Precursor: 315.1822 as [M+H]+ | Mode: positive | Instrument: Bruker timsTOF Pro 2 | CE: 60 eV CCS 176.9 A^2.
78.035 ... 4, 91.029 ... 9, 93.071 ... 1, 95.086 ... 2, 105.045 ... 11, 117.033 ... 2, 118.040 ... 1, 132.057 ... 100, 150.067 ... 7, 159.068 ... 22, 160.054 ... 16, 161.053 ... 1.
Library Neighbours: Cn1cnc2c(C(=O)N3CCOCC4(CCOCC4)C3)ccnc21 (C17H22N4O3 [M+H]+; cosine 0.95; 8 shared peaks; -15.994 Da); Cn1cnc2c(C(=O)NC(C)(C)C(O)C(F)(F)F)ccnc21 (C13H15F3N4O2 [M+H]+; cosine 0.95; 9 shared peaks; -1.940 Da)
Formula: C17H22N4O2
Smiles: Cn1cnc2c(C(=O)N3CCOC4(CCCCC4)C3)ccnc21
